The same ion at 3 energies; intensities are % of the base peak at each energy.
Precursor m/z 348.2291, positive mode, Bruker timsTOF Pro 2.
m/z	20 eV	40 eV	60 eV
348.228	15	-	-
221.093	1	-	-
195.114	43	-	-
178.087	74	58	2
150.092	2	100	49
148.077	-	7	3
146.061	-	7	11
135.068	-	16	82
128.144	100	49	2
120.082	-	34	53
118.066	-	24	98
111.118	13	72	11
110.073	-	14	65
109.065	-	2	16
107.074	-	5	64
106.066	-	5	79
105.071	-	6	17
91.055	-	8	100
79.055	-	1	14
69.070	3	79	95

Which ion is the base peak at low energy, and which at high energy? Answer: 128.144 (C8H18N+) and 91.055 (C7H7+), respectively.
Adduct: [M+H]+
Fragments: 195.114 C10H15N2O2+, 178.087 C10H12NO2+, 150.092 C9H12NO+, 146.061 C9H8NO+, 135.068 C8H9NO+, 128.144 C8H18N+, 120.082 C8H10N+, 118.066 C8H8N+
Formula: C19H29N3O3
Smiles: C(NC(=O)NCC1CCC(C)CC1)c1cccc(NC(=O)COC)c1
